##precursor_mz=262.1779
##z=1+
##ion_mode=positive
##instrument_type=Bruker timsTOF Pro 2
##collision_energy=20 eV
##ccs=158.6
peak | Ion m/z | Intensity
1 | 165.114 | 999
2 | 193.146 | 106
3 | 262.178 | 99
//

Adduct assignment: [M+H]+. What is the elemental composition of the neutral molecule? C12H19N7. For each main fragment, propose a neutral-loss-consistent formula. 193.146 C10H17N4+; 165.114 C8H13N4+. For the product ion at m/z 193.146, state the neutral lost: C2H3N3. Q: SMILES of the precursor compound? CCn1ncnc1CN1CCCCC1c1nc[nH]n1.
